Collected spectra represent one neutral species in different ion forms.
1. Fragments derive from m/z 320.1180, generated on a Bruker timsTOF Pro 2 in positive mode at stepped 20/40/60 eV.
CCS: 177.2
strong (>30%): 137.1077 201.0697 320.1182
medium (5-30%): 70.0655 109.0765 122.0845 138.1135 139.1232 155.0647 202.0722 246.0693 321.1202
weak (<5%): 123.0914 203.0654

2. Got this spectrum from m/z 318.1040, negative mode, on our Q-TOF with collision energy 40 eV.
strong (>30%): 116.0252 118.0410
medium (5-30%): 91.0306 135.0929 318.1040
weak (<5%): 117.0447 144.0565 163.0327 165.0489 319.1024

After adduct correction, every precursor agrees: 319.1107 from 320.1180 as [M+H]+; 319.1113 from 318.1040 as [M-H]-.
Formula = C14H17N5O2S
Fragments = from the [M+H]+ precursor, 201.0697 C8H13N2O2S+; 139.1232 C8H15N2+; 137.1077 C8H13N2+; 122.0845 C7H10N2+; 109.0765 C6H9N2+
Smiles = CCc1nn(C)c(CC)c1S(=O)(=O)Nc1cc(C#N)ccn1
